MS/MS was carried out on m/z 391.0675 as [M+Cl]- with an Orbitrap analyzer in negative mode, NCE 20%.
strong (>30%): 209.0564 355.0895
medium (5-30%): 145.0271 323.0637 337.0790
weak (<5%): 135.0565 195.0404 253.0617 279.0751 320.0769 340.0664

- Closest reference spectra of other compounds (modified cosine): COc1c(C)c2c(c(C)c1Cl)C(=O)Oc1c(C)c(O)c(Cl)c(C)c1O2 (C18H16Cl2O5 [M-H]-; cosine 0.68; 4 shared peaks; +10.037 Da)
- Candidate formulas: C14H17F5N2OS (-0.2 ppm), C16H15F3N2O4 (-0.8 ppm), C10H16F3N6O3P (+2.1 ppm), C17H16F4N2S (+3.0 ppm), C11H18F2N4O5S (+4.2 ppm); 57 CHNOPSFCl formulas within 5 ppm
- What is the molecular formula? C16H15F3N2O4
- Double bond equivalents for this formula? 9
